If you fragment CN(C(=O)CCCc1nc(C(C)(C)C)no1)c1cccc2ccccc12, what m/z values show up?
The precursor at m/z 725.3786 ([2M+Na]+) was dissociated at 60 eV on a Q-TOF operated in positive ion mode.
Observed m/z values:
above 30% of base peak | 374.184 [C21H25N3NaO2+]; 318.122 [C17H17N3NaO2+]
5-30% | 161.033 [C6H6N2NaO2+]; 276.100
below 5% | 254.117
Collision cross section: 277.2
